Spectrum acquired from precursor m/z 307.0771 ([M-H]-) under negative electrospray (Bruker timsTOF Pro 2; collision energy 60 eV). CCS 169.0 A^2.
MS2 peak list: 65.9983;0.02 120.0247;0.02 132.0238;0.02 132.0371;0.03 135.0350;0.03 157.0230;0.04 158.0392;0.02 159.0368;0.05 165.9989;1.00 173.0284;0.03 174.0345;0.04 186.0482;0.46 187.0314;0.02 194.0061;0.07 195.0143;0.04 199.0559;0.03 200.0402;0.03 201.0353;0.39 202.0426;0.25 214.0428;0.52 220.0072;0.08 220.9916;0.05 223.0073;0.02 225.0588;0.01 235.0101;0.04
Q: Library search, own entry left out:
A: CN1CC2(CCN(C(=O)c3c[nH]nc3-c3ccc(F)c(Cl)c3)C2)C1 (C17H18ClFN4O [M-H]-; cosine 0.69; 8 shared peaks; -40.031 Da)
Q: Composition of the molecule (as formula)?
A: C14H14ClFN4O
Q: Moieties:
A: amide, primary amine, benzene ring, pyrrolidine, pyrazole, aryl fluoride, aryl chloride
Q: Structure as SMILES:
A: NC1CCN(C(=O)c2c[nH]nc2-c2ccc(F)c(Cl)c2)C1
